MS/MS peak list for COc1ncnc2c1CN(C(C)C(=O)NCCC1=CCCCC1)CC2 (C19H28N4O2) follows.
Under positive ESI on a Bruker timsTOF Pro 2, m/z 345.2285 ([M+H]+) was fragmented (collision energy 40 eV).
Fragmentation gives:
m/z 107.037, Int. 0.087 / m/z 108.045, Int. 0.078
m/z 137.072, Int. 0.189 / m/z 149.072, Int. 0.159
m/z 173.108, Int. 0.101 / m/z 191.082, Int. 0.086
m/z 192.113, Int. 1.000 / m/z 209.166, Int. 0.096
m/z 216.152, Int. 0.056
CCS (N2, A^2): 189.8
